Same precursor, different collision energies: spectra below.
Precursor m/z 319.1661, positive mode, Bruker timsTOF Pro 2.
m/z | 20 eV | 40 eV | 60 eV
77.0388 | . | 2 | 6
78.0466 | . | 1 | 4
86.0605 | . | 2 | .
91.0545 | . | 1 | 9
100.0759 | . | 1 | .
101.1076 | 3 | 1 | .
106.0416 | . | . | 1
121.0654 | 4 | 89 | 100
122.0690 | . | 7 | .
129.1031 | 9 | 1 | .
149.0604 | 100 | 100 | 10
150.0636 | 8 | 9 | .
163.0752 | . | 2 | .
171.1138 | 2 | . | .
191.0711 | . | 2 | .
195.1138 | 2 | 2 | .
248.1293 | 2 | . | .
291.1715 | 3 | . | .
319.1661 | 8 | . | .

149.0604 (C9H9O2+) dominates at low energy and 121.0654 (C8H9O+) at high energy.
Which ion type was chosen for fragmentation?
[M+H]+
Exercise: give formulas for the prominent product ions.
149.0604 C9H9O2+; 121.0654 C8H9O+
Anyone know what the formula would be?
C17H22N2O4
Structure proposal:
C1(C)C(=O)NCCCN1C(=O)CC1COc2cc(OC)ccc21
